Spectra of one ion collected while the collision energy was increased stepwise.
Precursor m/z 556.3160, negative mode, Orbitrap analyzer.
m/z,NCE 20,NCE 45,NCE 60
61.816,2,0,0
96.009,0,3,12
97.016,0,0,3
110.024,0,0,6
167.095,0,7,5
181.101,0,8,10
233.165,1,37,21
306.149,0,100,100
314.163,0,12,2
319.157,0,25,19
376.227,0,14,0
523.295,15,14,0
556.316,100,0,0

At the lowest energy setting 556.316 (C34H42N3O4-) is the base peak; at the highest, 306.149 (C20H20NO2-) is.
Question: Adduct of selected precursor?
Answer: [M-H]-
Question: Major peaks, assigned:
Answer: 523.295 C34H39N2O3-, 376.227 C25H30NO2-, 314.163 C18H22N2O3-, 306.149 C20H20NO2-, 233.165 C14H21N2O-, 181.101 C14H13-, 96.009 C4H2NO2-
Question: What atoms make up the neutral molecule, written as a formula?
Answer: C34H43N3O4
Question: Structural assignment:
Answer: Cc1cc(CCCC(CC(=O)NO)C(=O)NC(C(=O)NC(C)c2ccccc2)C(C)(C)C)ccc1-c1ccccc1
